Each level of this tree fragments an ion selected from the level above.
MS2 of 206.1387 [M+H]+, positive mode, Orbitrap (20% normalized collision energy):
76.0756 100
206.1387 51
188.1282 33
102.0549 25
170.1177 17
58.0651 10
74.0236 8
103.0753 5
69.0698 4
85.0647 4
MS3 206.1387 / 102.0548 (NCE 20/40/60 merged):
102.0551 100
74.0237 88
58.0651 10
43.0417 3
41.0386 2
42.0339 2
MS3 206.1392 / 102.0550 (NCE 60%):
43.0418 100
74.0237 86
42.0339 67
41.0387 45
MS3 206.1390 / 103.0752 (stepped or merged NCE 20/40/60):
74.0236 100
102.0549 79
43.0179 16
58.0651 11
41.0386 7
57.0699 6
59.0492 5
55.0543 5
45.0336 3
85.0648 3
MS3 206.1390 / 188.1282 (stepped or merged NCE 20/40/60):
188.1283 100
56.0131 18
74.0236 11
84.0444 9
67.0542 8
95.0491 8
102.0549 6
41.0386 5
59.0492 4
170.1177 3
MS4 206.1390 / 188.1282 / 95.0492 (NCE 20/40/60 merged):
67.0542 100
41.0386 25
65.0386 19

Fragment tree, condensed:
C9H20NO4+, minus C5H12O2 gives C4H8NO2+
C9H20NO4+, minus C5H12O2 gives C4H8NO2+
C9H20NO4+, minus C4H9NO2 gives C5H11O2+
C9H20NO4+, minus H2O gives C9H18NO3+, minus C3H11NO2 gives C6H7O+
FORMULA	C9H19NO4
CLASS	Fatty Acyls / Fatty amides
SMILES	CC(C)(CO)C(O)C(=O)NCCCO
